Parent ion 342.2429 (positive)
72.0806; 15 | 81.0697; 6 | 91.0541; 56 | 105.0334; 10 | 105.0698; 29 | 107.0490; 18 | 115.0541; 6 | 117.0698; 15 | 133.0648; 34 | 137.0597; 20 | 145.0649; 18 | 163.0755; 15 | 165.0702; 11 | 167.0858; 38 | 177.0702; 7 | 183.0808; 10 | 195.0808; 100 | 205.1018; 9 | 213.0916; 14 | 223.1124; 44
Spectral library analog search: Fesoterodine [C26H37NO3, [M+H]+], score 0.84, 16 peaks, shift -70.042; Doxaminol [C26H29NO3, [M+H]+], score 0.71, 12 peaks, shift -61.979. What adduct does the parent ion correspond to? [M+H]+. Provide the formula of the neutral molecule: C22H31NO2. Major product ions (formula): 223.1124 C16H15O+, 195.0808 C14H11O+, 167.0858 C13H11+, 137.0597 C8H9O2+, 133.0648 C9H9O+, 107.0490 C7H7O+, 105.0698 C8H9+, 91.0541 C7H7+. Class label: Benzenoids > Benzene and substituted derivatives > Diphenylmethanes. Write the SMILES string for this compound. CC(C)N(CCC(c1ccccc1)c1cc(CO)ccc1O)C(C)C. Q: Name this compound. Desfesoterodine. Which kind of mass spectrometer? Orbitrap ID-X. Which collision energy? 60% (normalized).
